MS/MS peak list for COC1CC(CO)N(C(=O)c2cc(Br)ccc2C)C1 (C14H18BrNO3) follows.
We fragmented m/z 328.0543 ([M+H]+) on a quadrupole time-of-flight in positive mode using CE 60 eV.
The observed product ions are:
89.0391; 288 [C7H5+] | 90.0471; 468 [C7H6+] | 168.9659; 999 [C7H6Br+] | 196.9619; 156
Ion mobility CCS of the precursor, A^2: 164.3
